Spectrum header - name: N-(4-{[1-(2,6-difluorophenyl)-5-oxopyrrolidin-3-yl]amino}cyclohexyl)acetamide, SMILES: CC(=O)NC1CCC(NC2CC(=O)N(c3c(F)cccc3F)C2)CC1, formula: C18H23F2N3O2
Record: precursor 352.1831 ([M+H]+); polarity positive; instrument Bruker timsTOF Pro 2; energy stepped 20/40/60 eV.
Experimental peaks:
mz | Relative | assignment
--- | --- | ---
79.0548 | 87 | C6H7+
81.0705 | 307 | C6H9+
98.0969 | 150 | C6H12N+
140.1075 | 999 | C8H14NO+
171.0735 | 67 | C8H9F2N2+
213.0838 | 125 | C10H11F2N2O+
352.1840 | 76 | C18H24F2N3O2+
